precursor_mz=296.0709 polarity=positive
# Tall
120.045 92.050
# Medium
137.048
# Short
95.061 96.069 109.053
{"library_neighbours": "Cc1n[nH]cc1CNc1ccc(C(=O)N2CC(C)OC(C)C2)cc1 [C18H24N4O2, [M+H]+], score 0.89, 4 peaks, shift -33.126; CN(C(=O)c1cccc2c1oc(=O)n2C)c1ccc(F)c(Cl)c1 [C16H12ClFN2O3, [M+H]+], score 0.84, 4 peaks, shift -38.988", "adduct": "[M+H]+", "formula": "C12H13N3O4S", "fragments": "137.048 C7H7NO2+, 120.045 C7H6NO+, 92.050 C6H6N+", "smiles": "Cc1nc(S(=O)(=O)Nc2ccc(C(=O)O)cc2)cn1C", "instrument": "Bruker timsTOF Pro 2", "collision_energy": "60 eV", "ccs": "168.8"}
